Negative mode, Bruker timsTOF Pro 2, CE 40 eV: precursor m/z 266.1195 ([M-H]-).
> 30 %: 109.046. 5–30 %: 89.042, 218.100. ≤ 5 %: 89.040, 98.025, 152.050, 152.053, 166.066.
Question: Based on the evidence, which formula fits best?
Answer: C14H18FNO3
Question: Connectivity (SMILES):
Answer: C(=O)(NCC1(O)CCOCC1)c1ccc(C)c(F)c1
